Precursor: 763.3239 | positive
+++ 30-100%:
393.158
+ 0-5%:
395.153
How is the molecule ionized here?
[2M+Na]+
What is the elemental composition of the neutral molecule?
C16H26N4O4S
MS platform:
Bruker timsTOF Pro 2
Which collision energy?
40 eV
Collision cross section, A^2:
265.9
